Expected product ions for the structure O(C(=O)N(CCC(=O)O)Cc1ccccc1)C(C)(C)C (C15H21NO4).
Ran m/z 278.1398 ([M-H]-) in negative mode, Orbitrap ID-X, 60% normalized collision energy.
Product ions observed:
**s (>30%)** 57.0340 / 73.0652
**m (5-30%)** 41.9980
